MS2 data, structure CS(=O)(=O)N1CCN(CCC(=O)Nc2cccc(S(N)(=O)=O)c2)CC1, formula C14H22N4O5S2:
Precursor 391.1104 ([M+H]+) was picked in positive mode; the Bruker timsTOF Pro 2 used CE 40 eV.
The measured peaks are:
**dominant, 30-100%** 177.0701
**intermediate, 5-30%** 97.0763 [C5H9N2+],179.0659
**minor, 0-5%** 98.0845 [C5H10N2+]
